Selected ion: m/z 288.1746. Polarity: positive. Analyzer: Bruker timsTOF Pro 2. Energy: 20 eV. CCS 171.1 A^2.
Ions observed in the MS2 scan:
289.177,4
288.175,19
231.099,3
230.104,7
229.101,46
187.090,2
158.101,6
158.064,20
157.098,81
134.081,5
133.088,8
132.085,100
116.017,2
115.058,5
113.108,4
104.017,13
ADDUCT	[M+H]+
FORMULA	C13H25N3O2S
SMILES	CCCNC(=O)CCNC(=O)N1CCSCCC1C
